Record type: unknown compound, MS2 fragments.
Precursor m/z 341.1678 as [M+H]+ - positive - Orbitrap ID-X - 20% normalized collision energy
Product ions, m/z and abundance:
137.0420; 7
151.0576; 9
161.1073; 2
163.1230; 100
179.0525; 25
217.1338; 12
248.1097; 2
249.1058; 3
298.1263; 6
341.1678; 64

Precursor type [M+H]+; M(neutral) = 341.1678 - 1.0073 = 340.1605 Da.
Tolerance 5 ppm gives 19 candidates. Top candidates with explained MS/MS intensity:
C10H22F2N8OS 0.0 ppm, 84%
C12H20N8O4 -0.7 ppm, 93%
C20H24N2OS -1.2 ppm, 100%
C17H25FN2O2S -4.6 ppm, 100%
Tie-break: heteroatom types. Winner C20H24N2OS (-1.2 ppm, RDBE 10); runner-up C17H25FN2O2S needs more element kinds.
Working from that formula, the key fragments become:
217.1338 C13H17N2O+, loss of C7H8S
179.0525 C10H11OS+, loss of C10H14N2
163.1230 C10H15N2+, loss of C10H10OS
151.0576 C9H11S+, loss of C11H14N2O
137.0420 C8H9S+, loss of C12H16N2O
Formula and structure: C20H24N2OS; c1ccccc1N1CCN(C(=O)CCSc2ccc(C)cc2)CC1
